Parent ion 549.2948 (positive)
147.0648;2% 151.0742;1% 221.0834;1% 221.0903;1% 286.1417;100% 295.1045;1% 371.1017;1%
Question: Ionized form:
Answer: [2M+Na]+
Question: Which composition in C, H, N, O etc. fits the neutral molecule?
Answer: C15H21NO3
Question: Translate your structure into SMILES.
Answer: COc1ccc(CNC(=O)C2CC2(C)C)cc1OC
Question: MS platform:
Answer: Bruker timsTOF Pro 2
Question: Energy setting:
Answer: stepped 20/40/60 eV
Question: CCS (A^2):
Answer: 225.2
